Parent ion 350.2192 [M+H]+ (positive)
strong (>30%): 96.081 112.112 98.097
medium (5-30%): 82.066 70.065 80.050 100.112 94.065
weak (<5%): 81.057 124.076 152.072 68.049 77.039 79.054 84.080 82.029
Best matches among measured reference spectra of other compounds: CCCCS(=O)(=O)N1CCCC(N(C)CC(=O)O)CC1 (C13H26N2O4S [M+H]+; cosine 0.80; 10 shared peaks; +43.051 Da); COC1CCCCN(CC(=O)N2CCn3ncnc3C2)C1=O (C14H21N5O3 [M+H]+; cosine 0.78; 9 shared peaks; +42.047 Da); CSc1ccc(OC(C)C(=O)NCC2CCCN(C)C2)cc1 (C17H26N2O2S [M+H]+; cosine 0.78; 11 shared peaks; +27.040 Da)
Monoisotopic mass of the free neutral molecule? 349.2114
Identify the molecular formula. C17H27N5O3
Annotated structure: COC(=O)c1cn(C2CCN(CC(=O)N3CCC(C)CC3)CC2)nn1
Name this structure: methyl 1-{1-[2-(4-methylpiperidin-1-yl)-2-oxoethyl]piperidin-4-yl}-1H-1,2,3-triazole-4-carboxylate
Instrument: Bruker timsTOF Pro 2
CE: 60 eV
CCS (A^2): 196.9
